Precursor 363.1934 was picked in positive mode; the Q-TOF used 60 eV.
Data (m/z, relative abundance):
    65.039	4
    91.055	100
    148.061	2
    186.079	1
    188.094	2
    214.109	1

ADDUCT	[M+H]+
FORMULA	C20H22N6O
NAME	1-benzyl-4-{[(9-cyclopropyl-9H-purin-6-yl)amino]methyl}pyrrolidin-2-one
SMILES	O=C1CC(CNc2ncnc3c2ncn3C2CC2)CN1Cc1ccccc1
